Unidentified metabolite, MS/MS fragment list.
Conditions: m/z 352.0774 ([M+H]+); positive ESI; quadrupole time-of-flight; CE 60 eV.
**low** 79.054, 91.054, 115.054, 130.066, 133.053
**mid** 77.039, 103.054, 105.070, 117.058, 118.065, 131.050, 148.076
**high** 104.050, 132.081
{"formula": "C17H18ClNO3S", "smiles": "C1CCc2ccccc2N1S(=O)(=O)c1cc(Cl)c(C)cc1OC"}
